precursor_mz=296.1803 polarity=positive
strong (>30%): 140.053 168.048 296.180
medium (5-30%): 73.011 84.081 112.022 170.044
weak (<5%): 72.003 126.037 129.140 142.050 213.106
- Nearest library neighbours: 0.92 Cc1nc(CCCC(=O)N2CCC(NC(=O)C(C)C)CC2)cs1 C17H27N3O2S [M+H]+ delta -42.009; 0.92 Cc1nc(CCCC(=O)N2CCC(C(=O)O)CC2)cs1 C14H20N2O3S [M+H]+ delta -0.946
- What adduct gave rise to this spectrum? [M+H]+
- Possible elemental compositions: C13H30NO2PS (-1.6 ppm), C15H25N3OS (+4.0 ppm), C14H27ClFNO2 (+5.4 ppm), C17H23F2NO (-5.9 ppm); 17 CHNOPSFCl formulas within 10 ppm
- Molecular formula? C15H25N3OS
- Assigned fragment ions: 168.048 C8H10NOS+; 140.053 C7H10NS+; 129.140 C7H17N2+; 112.022 C5H6NS+; 84.081 C5H10N+
- If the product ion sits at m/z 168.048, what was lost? C7H16N2
- Write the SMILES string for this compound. Cc1csc(CCCC(=O)N2CCC(N(C)C)CC2)n1
- Which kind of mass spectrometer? Bruker timsTOF Pro 2
- Collision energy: stepped 20/40/60 eV
- Collision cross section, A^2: 172.2
